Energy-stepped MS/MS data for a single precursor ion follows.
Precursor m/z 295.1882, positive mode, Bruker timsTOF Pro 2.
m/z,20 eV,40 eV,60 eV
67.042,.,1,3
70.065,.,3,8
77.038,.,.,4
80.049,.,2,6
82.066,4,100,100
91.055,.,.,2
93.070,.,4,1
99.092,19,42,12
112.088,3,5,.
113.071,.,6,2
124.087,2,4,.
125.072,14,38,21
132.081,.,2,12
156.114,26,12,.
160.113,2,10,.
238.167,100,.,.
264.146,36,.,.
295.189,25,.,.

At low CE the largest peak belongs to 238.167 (C11H20N5O+); by high CE, 82.066 (C5H8N+) is largest.
adduct	[M+H]+
formula	C13H22N6O2
smiles	CNC(=O)NC1CCN(CC(=O)Nc2cc(C)nn2C)C1
name	N-(1,3-dimethyl-1H-pyrazol-5-yl)-2-{3-[(methylcarbamoyl)amino]pyrrolidin-1-yl}acetamide
